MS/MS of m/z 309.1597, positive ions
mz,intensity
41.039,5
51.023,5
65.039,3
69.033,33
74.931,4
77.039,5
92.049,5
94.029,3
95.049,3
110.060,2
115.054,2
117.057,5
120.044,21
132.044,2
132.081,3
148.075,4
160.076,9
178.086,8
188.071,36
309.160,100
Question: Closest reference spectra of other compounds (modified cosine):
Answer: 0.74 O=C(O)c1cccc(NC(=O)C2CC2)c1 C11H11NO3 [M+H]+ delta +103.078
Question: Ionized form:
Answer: [M+H]+
Question: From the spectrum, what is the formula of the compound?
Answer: C19H20N2O2
Question: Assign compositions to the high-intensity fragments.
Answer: 188.071 C11H10NO2+, 120.044 C7H6NO+, 69.033 C4H5O+
Question: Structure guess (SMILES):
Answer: CCN(C(=O)c1cccc(NC(=O)C2CC2)c1)c1ccccc1
Question: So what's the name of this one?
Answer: 3-[(cyclopropylcarbonyl)amino]-N-ethyl-N-phenylbenzamide
Question: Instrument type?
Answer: Orbitrap ID-X, MSn scans merged into one pseudo-MS2
Question: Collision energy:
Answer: merged NCE 15/20/40/45/60
